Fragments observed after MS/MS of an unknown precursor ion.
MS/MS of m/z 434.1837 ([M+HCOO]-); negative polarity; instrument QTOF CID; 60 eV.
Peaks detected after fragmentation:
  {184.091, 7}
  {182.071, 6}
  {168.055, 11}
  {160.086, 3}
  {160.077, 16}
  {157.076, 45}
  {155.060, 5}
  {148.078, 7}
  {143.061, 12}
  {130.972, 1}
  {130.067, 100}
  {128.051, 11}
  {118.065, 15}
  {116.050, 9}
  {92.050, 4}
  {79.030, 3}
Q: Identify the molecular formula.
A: C22H23N5O2
Q: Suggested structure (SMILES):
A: CC(=O)NCc1ccc(CNC(=O)N2Cc3cnn(-c4ccccc4)c3C2)cc1
